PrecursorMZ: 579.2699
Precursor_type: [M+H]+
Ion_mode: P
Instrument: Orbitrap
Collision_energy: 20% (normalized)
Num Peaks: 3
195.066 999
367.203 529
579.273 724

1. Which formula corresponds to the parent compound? C32H38N2O8
2. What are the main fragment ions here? 367.203 C22H27N2O3+, 195.066 C10H11O4+
3. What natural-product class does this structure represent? Alkaloids; Tryptophan alkaloids
4. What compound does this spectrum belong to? Deserpidine
5. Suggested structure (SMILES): COC(=O)C1C2CC3c4[nH]c5ccccc5c4CCN3CC2CC(OC(=O)c2cc(OC)c(OC)c(OC)c2)C1OC
6. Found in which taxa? Rauvolfia tetraphylla, Rauvolfia serpentina
